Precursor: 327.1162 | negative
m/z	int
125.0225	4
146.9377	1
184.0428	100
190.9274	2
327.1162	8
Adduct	[M-H]-
Formula	C18H20N2O2S
Smiles	Cc1ccc(S(=O)(=O)N(C)CCc2c[nH]c3ccccc23)cc1
Instrument	Orbitrap ID-X
Collision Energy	NCE 20
